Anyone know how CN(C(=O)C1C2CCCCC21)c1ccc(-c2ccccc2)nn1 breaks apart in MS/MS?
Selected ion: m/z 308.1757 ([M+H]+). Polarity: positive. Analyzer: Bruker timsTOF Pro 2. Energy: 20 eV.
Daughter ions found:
95.086:4[C7H11+] 123.081:14[C8H11O+] 136.113:33[C9H14N+] 186.103:91[C11H12N3+] 308.176:100[C19H22N3O+]
Collision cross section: 180.2
